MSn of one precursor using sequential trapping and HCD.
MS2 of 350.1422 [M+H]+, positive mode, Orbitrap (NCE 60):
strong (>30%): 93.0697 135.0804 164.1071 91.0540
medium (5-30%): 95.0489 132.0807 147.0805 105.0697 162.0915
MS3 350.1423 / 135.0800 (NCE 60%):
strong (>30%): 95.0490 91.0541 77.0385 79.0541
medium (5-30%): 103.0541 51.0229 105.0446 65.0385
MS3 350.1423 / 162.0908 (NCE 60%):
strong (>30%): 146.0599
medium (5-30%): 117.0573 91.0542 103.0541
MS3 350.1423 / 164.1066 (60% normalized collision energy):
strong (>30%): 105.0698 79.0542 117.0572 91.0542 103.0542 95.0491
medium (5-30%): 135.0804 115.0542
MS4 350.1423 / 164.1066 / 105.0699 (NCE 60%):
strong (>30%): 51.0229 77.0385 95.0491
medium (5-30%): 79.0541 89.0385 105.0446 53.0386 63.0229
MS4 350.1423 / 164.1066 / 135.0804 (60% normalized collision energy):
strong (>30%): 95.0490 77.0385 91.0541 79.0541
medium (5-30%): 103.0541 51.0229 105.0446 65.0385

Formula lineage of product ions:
C18H24NO4S+, minus C9H13NO3S gives C9H11O+
C18H24NO4S+, minus C8H12O3S gives C10H12NO+
C18H24NO4S+, minus C8H10O3S gives C10H14NO+, minus C2H5NO gives C8H9+
C18H24NO4S+, minus C8H10O3S gives C10H14NO+, minus CH3N gives C9H11O+
FORMULA: C18H23NO4S
SMILES: COc1cccc2c1CCN(C(=O)C1CC13CCS(=O)(=O)CC3)C2
